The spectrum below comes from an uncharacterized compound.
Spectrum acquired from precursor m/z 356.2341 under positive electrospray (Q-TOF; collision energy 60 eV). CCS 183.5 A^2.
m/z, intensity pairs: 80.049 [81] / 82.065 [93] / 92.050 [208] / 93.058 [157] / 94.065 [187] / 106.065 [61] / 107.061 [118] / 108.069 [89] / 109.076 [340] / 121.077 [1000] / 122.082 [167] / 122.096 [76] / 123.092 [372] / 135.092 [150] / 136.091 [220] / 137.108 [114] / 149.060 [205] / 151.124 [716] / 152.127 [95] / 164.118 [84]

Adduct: [M+H]+
Neutral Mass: 355.2260
Formula: C21H29N3O2
Rdbe: 9
Name: 5-({[1-(2,3-dihydro-1,4-benzodioxin-6-yl)-2-methylpropyl]amino}methyl)-N-ethyl-N-methylpyridin-2-amine
Smiles: CCN(C)c1ccc(CNC(c2ccc3c(c2)OCCO3)C(C)C)cn1
